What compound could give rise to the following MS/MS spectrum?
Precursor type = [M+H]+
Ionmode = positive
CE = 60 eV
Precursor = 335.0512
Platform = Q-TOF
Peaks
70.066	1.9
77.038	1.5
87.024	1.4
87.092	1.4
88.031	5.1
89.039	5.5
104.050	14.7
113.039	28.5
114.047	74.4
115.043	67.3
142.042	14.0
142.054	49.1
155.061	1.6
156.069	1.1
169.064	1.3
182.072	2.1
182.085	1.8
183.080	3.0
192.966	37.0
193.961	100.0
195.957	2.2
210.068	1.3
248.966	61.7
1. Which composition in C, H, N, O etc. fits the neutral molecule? C14H15BrN4O
2. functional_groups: amide, primary amine, benzene ring, pyrrolidine, pyrazole, aryl bromide
3. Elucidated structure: NC1CCN(C(=O)c2[nH]nc(-c3ccccc3)c2Br)C1
4. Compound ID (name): (3R)-1-(4-bromo-3-phenyl-1H-pyrazole-5-carbonyl)pyrrolidin-3-amine
